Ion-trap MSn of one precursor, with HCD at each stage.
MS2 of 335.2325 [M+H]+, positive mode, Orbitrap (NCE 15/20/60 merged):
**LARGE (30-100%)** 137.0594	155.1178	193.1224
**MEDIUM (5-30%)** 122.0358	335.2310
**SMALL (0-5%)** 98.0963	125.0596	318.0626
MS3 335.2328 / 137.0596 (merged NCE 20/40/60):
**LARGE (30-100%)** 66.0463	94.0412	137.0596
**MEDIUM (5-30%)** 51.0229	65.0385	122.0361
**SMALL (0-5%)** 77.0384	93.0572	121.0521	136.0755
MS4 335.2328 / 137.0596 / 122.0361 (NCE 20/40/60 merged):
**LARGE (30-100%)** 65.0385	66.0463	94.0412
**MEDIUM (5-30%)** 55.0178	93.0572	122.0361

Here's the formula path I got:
C19H31N2O3+, minus C11H22N2O gives C8H9O2+, minus CH3 gives C7H6O2+
FORMULA: C19H30N2O3
SMILES: CCCCOc1ccc(CNC(=O)NC2CCCCC2)cc1OC
NAME: N-(4-butoxy-3-methoxybenzyl)-N'-cyclohexylurea
